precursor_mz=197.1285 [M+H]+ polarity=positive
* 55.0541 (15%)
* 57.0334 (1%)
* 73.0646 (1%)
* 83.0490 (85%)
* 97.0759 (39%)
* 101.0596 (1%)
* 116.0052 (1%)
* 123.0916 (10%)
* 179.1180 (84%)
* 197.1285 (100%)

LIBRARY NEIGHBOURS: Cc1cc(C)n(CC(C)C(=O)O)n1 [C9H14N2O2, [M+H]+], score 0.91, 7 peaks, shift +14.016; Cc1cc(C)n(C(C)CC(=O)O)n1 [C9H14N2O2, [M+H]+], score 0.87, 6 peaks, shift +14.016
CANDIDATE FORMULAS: C10H16N2O2 (+0.2 ppm), C5H17ClN6 (+4.6 ppm)
FORMULA: C10H16N2O2
FRAGMENTS: 179.1180 C10H15N2O+; 97.0759 C5H9N2+; 83.0490 C5H7O+
SMILES: Cc1cc(C)n(C(C)C(C)C(=O)O)n1
INSTRUMENT: Orbitrap ID-X
COLLISION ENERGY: NCE 20%
